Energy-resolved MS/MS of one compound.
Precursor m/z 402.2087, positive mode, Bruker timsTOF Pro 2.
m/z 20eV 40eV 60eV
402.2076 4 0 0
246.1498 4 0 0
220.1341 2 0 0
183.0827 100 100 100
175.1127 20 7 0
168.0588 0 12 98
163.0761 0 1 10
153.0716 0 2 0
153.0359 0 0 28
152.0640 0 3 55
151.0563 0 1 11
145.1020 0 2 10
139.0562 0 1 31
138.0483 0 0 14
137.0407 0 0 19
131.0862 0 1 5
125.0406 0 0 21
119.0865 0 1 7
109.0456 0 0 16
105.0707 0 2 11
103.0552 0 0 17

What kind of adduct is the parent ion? [M+H]+. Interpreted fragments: 183.0827 C10H12FO2+; 168.0588 C9H9FO2+; 153.0359 C8H6FO2+; 152.0640 C9H9FO+; 151.0563 C9H8FO+; 139.0562 C8H8FO+; 138.0483 C8H7FO+; 137.0407 C8H6FO+. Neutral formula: C23H28FNO4. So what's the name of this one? N-[1-(2-fluoro-4,5-dimethoxyphenyl)ethyl]-4-(4-methylphenyl)oxane-4-carboxamide. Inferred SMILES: C1CC(C(=O)NC(C)c2cc(OC)c(OC)cc2F)(c2ccc(C)cc2)CCO1.
